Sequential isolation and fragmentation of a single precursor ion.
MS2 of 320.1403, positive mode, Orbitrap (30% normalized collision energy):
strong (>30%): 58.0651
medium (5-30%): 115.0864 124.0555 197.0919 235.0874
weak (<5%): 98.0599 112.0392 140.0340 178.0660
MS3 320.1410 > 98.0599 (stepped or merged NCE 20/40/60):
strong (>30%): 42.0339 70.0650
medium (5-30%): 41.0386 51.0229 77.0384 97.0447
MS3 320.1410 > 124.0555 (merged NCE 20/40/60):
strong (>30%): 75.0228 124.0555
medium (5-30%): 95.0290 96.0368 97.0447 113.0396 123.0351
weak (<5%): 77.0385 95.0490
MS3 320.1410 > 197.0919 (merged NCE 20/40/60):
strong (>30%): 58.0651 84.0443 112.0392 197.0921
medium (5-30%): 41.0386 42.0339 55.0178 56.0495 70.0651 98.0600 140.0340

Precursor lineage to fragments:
C16H19FN3O3+ -(C11H11FN2O2)-> C5H8NO+
C16H19FN3O3+ -(C9H12N2O3)-> C7H7FN+
C16H19FN3O3+ -(C7H6FN)-> C9H13N2O3+
adduct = [M+H]+
formula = C16H18FN3O3
name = N-[2-(azetidin-1-yl)-2-oxoethyl]-1-(4-fluorophenyl)-5-oxopyrrolidine-3-carboxamide
smiles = O=C(NCC(=O)N1CCC1)C1CC(=O)N(c2ccc(F)cc2)C1
